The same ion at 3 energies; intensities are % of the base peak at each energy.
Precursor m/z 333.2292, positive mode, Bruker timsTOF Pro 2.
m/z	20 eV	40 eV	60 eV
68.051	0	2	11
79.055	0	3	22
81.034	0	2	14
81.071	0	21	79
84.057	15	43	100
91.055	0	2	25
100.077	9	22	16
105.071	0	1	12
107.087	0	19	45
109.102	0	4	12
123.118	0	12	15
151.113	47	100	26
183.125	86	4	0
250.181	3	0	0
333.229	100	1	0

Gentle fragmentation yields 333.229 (C18H29N4O2+) as the main ion, while stronger fragmentation makes 84.057 (C3H6N3+) the main ion.
adduct	[M+H]+
formula	C18H28N4O2
smiles	CC1(C)CCC(=CC(=O)N2CC(OC)CC2c2nncn2C)CC1
